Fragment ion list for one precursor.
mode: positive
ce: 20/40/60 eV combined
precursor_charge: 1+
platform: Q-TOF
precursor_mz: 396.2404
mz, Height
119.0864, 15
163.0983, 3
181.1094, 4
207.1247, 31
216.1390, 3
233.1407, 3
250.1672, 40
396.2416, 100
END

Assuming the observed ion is [M+H]+, M is 396.2404 - 1.0073 = 395.2331 Da.
Mass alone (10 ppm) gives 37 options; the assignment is C22H29N5O2, error +2.5 ppm, RDBE 11.
Product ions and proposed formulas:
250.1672 C12H20N5O+, loss of C10H10O
233.1407 C12H17N4O+, loss of C10H13NO
207.1247 C10H15N4O+, loss of C12H15NO
181.1094 C8H13N4O+, loss of C14H17NO
163.0983 C8H11N4+, loss of C14H19NO2
119.0864 C9H11+, loss of C13H19N5O2
Confirmed: CCc1cccc(CC(=O)N2CCN(c3cc(N4CCOCC4)ncn3)CC2)c1 (C22H29N5O2).
